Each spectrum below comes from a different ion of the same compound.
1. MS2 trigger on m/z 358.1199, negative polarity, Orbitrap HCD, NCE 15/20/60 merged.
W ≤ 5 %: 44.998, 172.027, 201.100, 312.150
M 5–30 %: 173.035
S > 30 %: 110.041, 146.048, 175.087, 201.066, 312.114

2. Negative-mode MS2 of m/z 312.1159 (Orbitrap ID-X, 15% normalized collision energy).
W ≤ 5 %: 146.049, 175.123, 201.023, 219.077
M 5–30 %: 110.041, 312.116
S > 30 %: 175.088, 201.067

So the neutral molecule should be 313.1217 from 358.1199 as [M+HCOO]-; 313.1232 from 312.1159 as [M-H]-.
Identify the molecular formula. C17H16FN3O2
Top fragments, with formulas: from the [M+HCOO]- precursor, 312.114 C17H15FN3O2-; 201.066 C11H9N2O2-; 175.087 C10H11N2O-; 146.048 C8H6N2O-; 110.041 C6H5FN-
Compound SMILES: CCN1C(=O)Cc2cc(NC(=O)Nc3ccc(F)cc3)ccc21
